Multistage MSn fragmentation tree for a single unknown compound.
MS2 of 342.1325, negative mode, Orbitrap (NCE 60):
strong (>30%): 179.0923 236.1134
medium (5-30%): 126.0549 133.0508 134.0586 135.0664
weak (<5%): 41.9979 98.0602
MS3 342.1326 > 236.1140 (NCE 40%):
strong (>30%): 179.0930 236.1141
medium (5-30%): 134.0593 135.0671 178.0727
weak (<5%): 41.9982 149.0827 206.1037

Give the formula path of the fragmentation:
C14H21ClN5O3- -(C4H7ClO)-> C10H14N5O2-
1. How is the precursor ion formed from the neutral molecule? [M+Cl]-
2. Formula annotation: C14H21N5O3
3. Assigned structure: CCCC(=O)NCC(=O)Nc1cnc(N2CCOCC2)nc1
